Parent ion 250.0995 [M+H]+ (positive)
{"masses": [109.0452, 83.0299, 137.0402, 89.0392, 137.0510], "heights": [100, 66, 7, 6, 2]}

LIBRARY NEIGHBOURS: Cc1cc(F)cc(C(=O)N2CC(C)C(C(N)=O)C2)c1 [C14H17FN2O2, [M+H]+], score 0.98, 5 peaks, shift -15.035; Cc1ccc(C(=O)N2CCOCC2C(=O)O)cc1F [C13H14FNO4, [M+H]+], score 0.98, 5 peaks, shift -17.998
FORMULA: C12H12FN3O2
GROUPS: amide, benzene ring, aryl fluoride
SMILES: Cc1nc(CNC(=O)c2ccc(F)c(C)c2)no1
INSTRUMENT: Bruker timsTOF Pro 2
COLLISION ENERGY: 60 eV
